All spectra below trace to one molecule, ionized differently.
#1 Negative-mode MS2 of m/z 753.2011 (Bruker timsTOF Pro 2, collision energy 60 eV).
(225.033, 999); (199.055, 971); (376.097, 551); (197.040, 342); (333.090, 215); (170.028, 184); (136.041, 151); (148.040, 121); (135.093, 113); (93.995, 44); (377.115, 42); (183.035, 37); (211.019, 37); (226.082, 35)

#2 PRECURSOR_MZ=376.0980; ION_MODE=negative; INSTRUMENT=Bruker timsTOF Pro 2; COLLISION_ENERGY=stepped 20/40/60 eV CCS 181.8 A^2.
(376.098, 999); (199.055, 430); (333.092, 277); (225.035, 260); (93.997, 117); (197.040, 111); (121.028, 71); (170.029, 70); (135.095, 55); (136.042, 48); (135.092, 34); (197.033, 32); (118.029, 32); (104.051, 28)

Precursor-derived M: 377.1042 from 753.2011 as [2M-H]-, 377.1053 from 376.0980 as [M-H]-.
Empirical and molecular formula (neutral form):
C17H19N3O5S
Fragment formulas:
from the [M-H]- precursor, 333.092 C16H17N2O4S-, 199.055 C8H11N2O2S-, 170.029 C7H8NO2S-, 136.042 C7H6NO2-, 93.997 CH4NO2S-
Candidate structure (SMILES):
CNS(=O)(=O)c1cccc(CNC(=O)NCc2ccc3c(c2)OCO3)c1
